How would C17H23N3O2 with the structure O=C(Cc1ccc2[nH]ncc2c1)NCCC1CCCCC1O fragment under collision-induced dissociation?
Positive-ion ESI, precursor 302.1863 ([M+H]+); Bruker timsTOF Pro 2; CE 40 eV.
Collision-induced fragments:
81.0705	2% [C6H9+]
109.1021	17% [C8H13+]
126.1285	4% [C8H16N+]
131.0611	100% [C8H7N2+]
159.0560	83% [C9H7N2O+]
176.0824	8% [C9H10N3O+]
Collision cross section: 177.0
